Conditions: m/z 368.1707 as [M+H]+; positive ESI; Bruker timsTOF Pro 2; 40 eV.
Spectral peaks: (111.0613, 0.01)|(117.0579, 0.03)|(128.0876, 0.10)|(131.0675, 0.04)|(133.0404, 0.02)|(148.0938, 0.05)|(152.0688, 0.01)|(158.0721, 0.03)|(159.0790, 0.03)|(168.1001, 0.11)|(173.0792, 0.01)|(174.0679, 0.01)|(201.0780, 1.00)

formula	C17H20F3N5O
smiles	CC1(C)C(C(F)(F)F)CCN1C(=O)NCc1ccnc(-n2cccn2)c1
